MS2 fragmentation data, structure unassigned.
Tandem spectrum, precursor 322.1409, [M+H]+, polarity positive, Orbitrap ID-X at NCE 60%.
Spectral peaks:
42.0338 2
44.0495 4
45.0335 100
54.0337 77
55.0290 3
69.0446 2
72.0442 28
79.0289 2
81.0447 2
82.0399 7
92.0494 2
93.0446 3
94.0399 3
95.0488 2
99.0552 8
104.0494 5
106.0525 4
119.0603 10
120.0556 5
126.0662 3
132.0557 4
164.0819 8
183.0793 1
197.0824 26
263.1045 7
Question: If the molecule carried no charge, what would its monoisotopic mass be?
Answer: 321.1338
Question: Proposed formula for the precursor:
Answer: C16H16N7O+
Question: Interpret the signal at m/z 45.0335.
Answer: C2H5O+
Question: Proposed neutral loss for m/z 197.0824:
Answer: C5H7N3O
Question: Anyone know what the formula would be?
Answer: C16H15N7O
Question: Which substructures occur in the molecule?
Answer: alcohol; aniline nitrogen; benzene ring; pyrazole
Question: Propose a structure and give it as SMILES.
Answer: OCCn1cc(Nc2ccc3nnc(-c4ccccc4)n3n2)cn1
